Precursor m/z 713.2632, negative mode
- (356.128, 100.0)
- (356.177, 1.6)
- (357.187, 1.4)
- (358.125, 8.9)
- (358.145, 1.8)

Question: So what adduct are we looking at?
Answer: [2M-H]-
Question: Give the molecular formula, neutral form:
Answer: C18H20ClN5O
Question: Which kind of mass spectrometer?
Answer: Bruker timsTOF Pro 2
Question: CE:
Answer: 40 eV
Question: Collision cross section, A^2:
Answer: 262.0
